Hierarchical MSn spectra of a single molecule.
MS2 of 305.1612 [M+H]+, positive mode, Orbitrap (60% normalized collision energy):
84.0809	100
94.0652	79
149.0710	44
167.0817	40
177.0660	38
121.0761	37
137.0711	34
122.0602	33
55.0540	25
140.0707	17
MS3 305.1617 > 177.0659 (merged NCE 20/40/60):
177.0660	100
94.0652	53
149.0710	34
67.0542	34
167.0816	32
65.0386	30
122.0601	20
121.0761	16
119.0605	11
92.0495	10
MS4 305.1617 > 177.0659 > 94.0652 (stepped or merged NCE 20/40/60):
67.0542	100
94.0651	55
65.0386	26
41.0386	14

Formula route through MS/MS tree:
C15H21N4O3+ -(C6H12N2O)-> C9H9N2O2+ -(C3HNO2)-> C6H8N+
Proposed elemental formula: C15H20N4O3
Structure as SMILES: NC(=O)C1CCCCN1C(=O)Cn1cnc2c(c1=O)CCC2
